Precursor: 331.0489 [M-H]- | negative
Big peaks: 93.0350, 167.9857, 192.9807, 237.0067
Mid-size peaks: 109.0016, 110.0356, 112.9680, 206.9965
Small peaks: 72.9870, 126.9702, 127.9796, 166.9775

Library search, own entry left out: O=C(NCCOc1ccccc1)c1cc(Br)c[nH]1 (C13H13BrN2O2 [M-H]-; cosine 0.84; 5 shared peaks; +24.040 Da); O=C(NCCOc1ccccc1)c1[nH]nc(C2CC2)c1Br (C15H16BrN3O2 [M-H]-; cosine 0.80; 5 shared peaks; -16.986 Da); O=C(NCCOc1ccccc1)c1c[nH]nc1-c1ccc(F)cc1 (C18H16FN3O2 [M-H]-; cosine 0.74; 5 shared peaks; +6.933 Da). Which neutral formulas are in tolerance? C13H17Cl2F3O2 (+1.2 ppm), C12H11F3N4O2S (+2.1 ppm), C18H9FN4S (+9.0 ppm), C14H14F2O5S (+9.6 ppm); 98 CHNOPSFCl formulas within 10 ppm. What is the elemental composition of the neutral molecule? C12H11F3N4O2S. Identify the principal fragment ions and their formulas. 192.9807 C4F3N4S-; 167.9857 C3HF3N3S-; 93.0350 C6H5O-. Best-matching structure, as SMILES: O=C(NCCOc1ccccc1)Nc1nnc(C(F)(F)F)s1. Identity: 1-(2-phenoxyethyl)-3-[5-(trifluoromethyl)-1,3,4-thiadiazol-2-yl]urea. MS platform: Bruker timsTOF Pro 2. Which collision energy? 40 eV. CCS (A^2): 170.2.
